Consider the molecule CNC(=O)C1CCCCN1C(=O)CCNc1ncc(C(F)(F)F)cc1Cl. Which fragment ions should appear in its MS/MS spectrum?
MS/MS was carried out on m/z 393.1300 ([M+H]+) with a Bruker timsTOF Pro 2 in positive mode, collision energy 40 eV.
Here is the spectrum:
84.081 (41)
138.092 (100)
143.118 (3)
166.087 (28)
209.009 (51)
251.020 (8)
